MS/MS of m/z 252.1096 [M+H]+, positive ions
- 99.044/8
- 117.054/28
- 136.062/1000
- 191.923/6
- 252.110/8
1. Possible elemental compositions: C10H13N5O3 (+1.9 ppm), C8H15F2N5S (+2.8 ppm), C10H21NO2S2 (+3.8 ppm); 5 CHNOPSFCl formulas within 5 ppm
2. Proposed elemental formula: C10H13N5O3
3. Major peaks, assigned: 136.062 C5H6N5+
4. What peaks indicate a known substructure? 136.062 = protonated adenine
5. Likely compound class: Nucleosides, nucleotides, and analogues > Purine nucleosides > Purine 2-deoxyribonucleosides
6. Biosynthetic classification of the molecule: Carbohydrates / Nucleosides
7. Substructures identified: alcohol, imidazole, pyrimidine
8. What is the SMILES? Nc1ncnc2c1ncn2C1CC(O)C(CO)O1
9. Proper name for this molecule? 2'-deoxyadenosine
10. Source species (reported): Homo sapiens, Escherichia coli, Ctenodiscus crispatus
11. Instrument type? Orbitrap ID-X
12. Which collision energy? 20% (normalized)
